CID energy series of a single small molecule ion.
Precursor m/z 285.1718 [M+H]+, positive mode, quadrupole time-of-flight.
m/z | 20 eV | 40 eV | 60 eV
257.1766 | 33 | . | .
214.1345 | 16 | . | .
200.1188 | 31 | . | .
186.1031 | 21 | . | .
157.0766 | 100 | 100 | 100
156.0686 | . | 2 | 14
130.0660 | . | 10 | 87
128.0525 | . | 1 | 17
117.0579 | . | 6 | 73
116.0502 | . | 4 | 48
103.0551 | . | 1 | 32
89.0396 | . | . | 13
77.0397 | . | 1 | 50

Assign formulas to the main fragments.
257.1766 C15H21N4+; 214.1345 C13H16N3+; 200.1188 C12H14N3+; 186.1031 C11H12N3+; 157.0766 C10H9N2+; 156.0686 C10H8N2+; 77.0397 C6H5+
Determine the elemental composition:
C16H20N4O
Candidate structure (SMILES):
CC1C(=O)NCCCN1Cc1ccn(-c2ccccc2)n1
